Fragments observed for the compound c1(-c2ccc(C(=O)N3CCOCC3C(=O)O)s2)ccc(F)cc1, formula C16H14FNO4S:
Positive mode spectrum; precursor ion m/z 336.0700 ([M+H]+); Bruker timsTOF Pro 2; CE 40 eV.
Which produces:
133.045 (259); 177.017 (57) "C10H6FS+"; 205.013 (999) "C11H6FOS+"
Ion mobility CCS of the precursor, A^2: 175.9
